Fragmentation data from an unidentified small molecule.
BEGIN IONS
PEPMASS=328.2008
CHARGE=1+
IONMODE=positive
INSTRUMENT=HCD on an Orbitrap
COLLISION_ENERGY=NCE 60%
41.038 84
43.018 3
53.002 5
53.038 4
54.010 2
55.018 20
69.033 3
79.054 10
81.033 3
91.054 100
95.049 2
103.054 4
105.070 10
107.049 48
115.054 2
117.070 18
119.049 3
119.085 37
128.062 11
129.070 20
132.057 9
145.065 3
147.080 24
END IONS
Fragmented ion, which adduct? [M+H]+
Exact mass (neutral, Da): 327.1947
Any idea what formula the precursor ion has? C19H26N3O2+
Base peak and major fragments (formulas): 147.080 C10H11O+; 119.085 C9H11+; 107.049 C7H7O+; 91.054 C7H7+; 41.038 C3H5+
m/z 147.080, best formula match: C10H11O+
Which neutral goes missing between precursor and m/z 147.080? C9H15N3O
Fingerprint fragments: 107.049 = hydroxybenzyl, 91.054 = benzyl/tropylium
Provide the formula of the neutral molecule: C19H25N3O2
What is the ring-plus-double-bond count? 9
Functional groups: alcohol; secondary amine; benzene ring; pyrazole
Please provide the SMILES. OC1CC(Cn2cccn2)CC1NCc1ccc(OC2CC2)cc1
